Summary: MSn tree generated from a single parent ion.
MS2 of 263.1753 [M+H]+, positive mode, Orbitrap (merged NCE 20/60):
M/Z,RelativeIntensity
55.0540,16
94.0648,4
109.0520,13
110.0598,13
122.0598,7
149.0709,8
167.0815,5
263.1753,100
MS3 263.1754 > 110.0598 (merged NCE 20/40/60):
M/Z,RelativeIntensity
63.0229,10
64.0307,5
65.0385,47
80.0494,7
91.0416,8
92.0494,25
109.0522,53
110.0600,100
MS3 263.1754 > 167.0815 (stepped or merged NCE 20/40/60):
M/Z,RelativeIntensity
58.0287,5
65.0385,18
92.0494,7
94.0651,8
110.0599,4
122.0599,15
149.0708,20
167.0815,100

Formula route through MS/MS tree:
C15H23N2O2+ -(C9H15NO)-> C6H8NO+
C15H23N2O2+ -(C7H12)-> C8H11N2O2+
- What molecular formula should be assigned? C15H22N2O2
- Structure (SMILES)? [nH]1c(C)cc(C(=O)N(C)CC2CCCCC2)cc1=O
